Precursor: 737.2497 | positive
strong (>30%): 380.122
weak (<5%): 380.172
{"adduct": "[2M+Na]+", "formula": "C16H18F3N3O3", "instrument": "Bruker timsTOF Pro 2", "collision_energy": "60 eV", "ccs": "253.1"}
